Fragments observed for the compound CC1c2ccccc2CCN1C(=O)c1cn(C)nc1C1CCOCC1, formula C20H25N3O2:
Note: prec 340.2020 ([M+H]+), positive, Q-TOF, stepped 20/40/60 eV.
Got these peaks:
short | 149.108 [C9H13N2+]
medium | 91.056 [C7H7+]	106.066 [C7H8N+]	121.077 [C7H9N2+]	123.056 [C6H7N2O+]	131.087 [C10H11+]	135.093 [C8H11N2+]	137.108 [C8H13N2+]	149.072 [C8H9N2O+]	163.087 [C9H11N2O+]	165.103 [C9H13N2O+]	175.088 [C10H11N2O+]
tall | 147.093 [C9H11N2+]	193.098 [C10H13N2O2+]	340.203 [C20H26N3O2+]
Ion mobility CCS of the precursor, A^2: 180.7
